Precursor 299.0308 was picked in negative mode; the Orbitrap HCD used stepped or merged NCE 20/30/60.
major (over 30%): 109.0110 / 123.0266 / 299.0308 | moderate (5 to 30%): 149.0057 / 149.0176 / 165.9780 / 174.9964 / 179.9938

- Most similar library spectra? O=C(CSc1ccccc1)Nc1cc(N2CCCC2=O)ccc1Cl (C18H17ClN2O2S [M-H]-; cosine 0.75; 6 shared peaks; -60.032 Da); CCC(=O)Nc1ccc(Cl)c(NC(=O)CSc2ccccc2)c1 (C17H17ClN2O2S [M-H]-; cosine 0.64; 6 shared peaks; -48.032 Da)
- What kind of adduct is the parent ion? [M-H]-
- What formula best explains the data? C15H12N2OS2
- Propose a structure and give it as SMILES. O=C(CSc1ccccc1)Nc1ccc2scnc2c1
